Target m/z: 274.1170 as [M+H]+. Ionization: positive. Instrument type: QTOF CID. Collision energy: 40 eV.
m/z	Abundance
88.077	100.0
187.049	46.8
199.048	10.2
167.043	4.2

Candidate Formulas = C8H20ClN3O5 (+2.1 ppm), C12H14F3N3O (+3.0 ppm), C15H13F2N3 (+7.2 ppm); 23 CHNOPSFCl formulas within 10 ppm
Formula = C12H14F3N3O
Smiles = CN(CCO)Cc1nc2cc(C(F)(F)F)ccc2[nH]1
